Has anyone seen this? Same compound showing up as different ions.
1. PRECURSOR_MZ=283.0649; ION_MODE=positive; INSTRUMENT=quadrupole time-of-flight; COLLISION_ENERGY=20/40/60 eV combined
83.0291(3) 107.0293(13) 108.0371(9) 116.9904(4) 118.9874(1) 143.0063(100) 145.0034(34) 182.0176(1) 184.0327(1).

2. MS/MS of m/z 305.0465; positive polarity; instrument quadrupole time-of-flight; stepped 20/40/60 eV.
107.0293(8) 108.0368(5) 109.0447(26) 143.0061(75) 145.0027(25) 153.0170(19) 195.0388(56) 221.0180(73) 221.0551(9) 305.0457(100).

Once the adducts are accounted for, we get 282.0576 from 283.0649 as [M+H]+, 282.0573 from 305.0465 as [M+Na]+.
Question: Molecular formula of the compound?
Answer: C13H12ClFN2O2
Question: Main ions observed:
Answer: from the [M+H]+ precursor, 143.0063 C7H5ClF+, 108.0371 C7H5F+, 107.0293 C7H4F+
Question: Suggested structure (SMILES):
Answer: Cc1cc(C(=O)N(C)Cc2c(F)cccc2Cl)no1
